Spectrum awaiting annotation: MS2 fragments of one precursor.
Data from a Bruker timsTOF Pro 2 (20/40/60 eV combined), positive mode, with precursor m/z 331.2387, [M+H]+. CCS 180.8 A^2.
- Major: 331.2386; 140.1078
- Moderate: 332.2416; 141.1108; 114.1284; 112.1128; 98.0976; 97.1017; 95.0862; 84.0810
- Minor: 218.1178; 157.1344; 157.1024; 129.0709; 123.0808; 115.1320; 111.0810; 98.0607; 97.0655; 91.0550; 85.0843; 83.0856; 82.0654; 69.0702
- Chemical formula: C20H30N2O2
- Compound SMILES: CC1CCCN(C(=O)NCC2(c3ccccc3)CCOCC2)CC1
